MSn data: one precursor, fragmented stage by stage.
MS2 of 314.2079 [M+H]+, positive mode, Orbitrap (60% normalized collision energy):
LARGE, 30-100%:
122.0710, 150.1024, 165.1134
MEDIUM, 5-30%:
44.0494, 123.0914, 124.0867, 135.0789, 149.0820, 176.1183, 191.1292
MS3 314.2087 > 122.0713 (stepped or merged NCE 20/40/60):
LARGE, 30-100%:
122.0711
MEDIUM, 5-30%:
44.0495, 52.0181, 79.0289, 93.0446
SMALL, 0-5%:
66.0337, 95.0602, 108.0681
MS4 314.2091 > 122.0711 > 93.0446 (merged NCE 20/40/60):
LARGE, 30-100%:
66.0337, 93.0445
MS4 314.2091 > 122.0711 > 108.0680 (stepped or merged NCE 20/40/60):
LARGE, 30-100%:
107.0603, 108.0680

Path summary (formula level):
C16H24N7+ -(C10H16N4)-> C6H8N3+ -(CH3N)-> C5H5N2+
C16H24N7+ -(C10H16N4)-> C6H8N3+ -(N)-> C6H8N2+
Q: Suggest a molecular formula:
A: C16H23N7
Q: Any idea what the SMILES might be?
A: CCc1cnc(N2CCN(c3ccc(N(C)C)nn3)CC2)nc1
